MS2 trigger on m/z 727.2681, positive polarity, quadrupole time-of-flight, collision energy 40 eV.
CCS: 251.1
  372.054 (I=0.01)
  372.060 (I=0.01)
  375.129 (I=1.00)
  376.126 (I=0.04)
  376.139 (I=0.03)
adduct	[2M+Na]+
neutral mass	352.1399
formula	C18H19F3N2O2
